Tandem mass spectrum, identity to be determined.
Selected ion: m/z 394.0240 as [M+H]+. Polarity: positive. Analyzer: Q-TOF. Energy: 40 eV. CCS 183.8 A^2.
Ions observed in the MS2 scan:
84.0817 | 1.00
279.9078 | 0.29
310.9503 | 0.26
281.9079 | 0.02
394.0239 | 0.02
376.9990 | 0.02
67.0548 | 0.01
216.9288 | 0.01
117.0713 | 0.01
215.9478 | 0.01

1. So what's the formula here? C13H17BrFN3O3S
2. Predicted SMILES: CN(C(=O)c1cc(F)cc(S(N)(=O)=O)c1Br)C1CCNCC1
